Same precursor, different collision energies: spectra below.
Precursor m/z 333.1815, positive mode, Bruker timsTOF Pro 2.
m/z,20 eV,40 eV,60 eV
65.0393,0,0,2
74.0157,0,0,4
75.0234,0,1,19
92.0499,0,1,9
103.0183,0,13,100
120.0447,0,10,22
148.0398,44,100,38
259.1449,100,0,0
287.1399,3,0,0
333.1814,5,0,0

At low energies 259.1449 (C15H19N2O2+) dominates the spectrum; 103.0183 (C7H3O+) does so at high energies.
Q: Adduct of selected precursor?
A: [M+H]+
Q: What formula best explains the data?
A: C18H24N2O4
Q: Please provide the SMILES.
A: CCCC1(C(=O)OCC)CCCN1C(=O)c1ccc(C(N)=O)cc1
